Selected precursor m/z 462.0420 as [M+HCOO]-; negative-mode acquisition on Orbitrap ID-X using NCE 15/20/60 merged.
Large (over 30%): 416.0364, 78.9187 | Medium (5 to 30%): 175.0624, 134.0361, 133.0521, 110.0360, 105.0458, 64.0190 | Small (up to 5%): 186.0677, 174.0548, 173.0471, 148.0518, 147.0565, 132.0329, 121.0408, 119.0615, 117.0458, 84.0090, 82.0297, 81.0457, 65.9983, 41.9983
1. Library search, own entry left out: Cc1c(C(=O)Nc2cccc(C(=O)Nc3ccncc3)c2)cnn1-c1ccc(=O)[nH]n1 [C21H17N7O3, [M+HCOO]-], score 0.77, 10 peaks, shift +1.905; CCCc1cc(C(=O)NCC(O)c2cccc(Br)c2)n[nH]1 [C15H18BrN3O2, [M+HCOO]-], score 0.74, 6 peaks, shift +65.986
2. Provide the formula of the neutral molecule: C17H16BrN5O3
3. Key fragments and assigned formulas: 416.0364 C17H15BrN5O3-, 175.0624 C8H7N4O-, 133.0521 C6H5N4-, 78.9187 Br-, 64.0190 C4H2N-
4. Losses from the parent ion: CH2O2 (formic acid from the adduct) to 416.0364
5. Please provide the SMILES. c1(C(O)CNC(=O)c2cnn(-c3ccc(=O)[nH]n3)c2C)cccc(Br)c1
